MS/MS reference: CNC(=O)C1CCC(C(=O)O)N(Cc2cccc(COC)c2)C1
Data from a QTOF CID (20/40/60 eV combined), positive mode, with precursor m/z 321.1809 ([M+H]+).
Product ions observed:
medium (5-30%):
79.0549 103.0548 135.0809 275.1763 289.1557
strong (above 30% of base peak):
105.0704 321.1814
CCS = 174.9
